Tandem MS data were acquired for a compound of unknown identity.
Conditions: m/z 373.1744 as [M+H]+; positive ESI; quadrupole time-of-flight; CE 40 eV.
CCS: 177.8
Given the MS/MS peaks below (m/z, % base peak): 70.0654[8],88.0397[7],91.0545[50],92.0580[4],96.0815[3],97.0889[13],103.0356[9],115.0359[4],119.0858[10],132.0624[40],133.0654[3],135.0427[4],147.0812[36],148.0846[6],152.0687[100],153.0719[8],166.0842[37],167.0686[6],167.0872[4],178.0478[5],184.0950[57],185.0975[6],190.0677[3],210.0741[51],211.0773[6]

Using [M+H]+, the arithmetic 373.1744 - 1.0073 gives 372.1671 Da for M.
Candidate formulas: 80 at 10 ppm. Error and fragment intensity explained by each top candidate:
C13H21FN8O4 +0.4 ppm, 100%
C18H23F3N2O3 +2.8 ppm, 100%
C16H20N8O3 +3.5 ppm, 100%
Equal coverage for C18H23F3N2O3 and C16H20N8O3 in the MS/MS; the formula we report is C18H23F3N2O3 (+2.8 ppm, RDBE 7).
Formulas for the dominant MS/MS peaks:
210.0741 C8H11F3NO2+, loss of C10H13NO
184.0950 C7H13F3NO+, loss of C11H11NO2
166.0842 C7H11F3N+, loss of C11H13NO3
152.0687 C6H9F3N+, loss of C12H15NO3
132.0624 C6H8F2N+, loss of C12H16FNO3
97.0889 C6H11N+, loss of C12H13F3NO3
91.0545 C7H7+, loss of C11H17F3N2O3; benzyl/tropylium
What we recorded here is N-[1-(2,3-dihydro-1-benzofuran-3-yl)ethyl]-4-methoxy-4-(trifluoromethyl)piperidine-1-carboxamide, with formula C18H23F3N2O3 and SMILES COC1(C(F)(F)F)CCN(C(=O)NC(C)C2COc3ccccc32)CC1.
